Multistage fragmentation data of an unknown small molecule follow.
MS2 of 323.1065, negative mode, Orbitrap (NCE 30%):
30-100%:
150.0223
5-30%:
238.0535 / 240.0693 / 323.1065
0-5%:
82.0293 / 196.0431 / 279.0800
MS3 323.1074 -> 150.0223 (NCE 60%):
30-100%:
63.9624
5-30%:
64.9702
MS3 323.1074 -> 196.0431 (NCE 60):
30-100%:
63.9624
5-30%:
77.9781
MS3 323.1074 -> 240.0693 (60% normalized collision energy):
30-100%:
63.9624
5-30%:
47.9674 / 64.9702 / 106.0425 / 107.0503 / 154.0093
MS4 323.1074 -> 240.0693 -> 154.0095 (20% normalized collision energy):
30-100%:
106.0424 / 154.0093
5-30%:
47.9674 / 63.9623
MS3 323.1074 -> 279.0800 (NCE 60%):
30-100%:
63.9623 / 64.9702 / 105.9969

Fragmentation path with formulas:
C15H19N2O4S- -(C11H11NO)-> C4H8NO3S-
C15H19N2O4S- -(C6H9NO2)-> C9H10NO2S-
C15H19N2O4S- -(C4H5NO)-> C11H14NO3S- -(C4H8NO)-> C7H6O2S-
C15H19N2O4S- -(C2H4O)-> C13H15N2O3S-
Question: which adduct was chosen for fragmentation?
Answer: [M-H]-
Question: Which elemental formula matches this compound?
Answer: C15H20N2O4S
Question: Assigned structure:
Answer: C1COCCN1S(=O)(=O)c1ccc(C)c(C(=O)NC2CC2)c1
